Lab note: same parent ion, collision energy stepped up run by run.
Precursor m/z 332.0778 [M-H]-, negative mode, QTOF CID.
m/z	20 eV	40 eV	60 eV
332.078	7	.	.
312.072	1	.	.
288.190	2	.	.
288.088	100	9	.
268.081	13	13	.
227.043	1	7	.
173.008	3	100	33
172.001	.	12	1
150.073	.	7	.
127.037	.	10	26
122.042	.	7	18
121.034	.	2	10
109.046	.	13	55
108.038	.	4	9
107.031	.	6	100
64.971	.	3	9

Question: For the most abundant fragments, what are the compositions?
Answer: 288.088 C13H16F2NO2S-, 268.081 C13H15FNO2S-, 173.008 C7H6FO2S-, 127.037 C7H5F2-, 109.046 C7H6F-
Question: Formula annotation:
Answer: C14H17F2NO4S
Question: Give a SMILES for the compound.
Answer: S(=O)(=O)(c1cc(C)c(F)cc1F)N1CCCCC1CC(=O)O
